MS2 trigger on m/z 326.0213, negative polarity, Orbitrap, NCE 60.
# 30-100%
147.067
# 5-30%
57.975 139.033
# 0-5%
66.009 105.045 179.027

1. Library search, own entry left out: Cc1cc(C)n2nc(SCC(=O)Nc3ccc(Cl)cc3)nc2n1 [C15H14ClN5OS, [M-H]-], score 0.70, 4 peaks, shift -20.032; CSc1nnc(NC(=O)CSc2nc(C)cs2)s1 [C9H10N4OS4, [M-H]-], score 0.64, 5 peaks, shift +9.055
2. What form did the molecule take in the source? [M-H]-
3. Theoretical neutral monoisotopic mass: 327.0282
4. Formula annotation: C11H13N5OS3
5. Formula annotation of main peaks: 57.975 CNS-
6. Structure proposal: CSc1nnc(NC(=O)CSc2nc(C)cc(C)n2)s1
